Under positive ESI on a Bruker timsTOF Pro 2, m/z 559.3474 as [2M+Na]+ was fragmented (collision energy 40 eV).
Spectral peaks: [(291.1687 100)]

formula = C14H24N2O3
precursor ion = C28H48N4NaO6+
fragments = 291.1687 C14H24N2NaO3+
